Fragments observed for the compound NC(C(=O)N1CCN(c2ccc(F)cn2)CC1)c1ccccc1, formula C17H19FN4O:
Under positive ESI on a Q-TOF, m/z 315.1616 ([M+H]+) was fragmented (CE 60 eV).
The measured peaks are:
77.039 14 C6H5+
79.054 36 C6H7+
91.055 23
96.025 100 C5H3FN+
105.070 15
106.066 45
123.036 14 C6H4FN2+
125.051 16 C6H6FN2+
137.052 26 C7H6FN2+
138.048 11
139.067 39 C7H8FN2+
149.052 12 C8H6FN2+
150.059 15 C8H7FN2+
164.063 11 C8H7FN3+
165.083 42 C9H10FN2+
166.080 15 C8H9FN3+
CCS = 175.6
